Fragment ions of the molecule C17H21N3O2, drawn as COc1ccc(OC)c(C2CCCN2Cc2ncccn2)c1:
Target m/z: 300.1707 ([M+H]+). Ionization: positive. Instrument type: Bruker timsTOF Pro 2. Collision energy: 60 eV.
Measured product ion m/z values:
strong (>30%): 77.039 91.055 94.053 115.055 121.065 133.065 145.065 161.060
CCS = 167.9
